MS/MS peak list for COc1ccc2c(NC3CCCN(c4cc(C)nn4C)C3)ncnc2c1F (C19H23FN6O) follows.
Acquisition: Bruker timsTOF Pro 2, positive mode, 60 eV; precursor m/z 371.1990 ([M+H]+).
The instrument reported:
81.045[21];83.062[26];109.077[39];110.072[62];119.060[23];122.072[100];124.087[51];134.097[33];150.103[51];178.135[99];217.102[23];218.073[36]
Collision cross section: 187.1
